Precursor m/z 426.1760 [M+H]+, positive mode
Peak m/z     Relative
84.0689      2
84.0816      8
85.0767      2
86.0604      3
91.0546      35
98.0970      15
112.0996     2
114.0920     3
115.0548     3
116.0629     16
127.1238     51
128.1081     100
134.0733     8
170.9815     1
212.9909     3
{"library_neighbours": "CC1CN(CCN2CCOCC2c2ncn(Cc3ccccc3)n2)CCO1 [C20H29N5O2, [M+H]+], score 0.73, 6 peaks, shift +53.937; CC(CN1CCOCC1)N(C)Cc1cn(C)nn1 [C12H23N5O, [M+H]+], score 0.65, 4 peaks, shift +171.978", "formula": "C20H32BrN3O2", "rdbe": "6", "smiles": "CC(CN1CCOCC1)N1CCN(C(C)(CO)c2ccc(Br)cc2)CC1", "instrument": "Bruker timsTOF Pro 2", "collision_energy": "60 eV", "ccs": "200.5"}
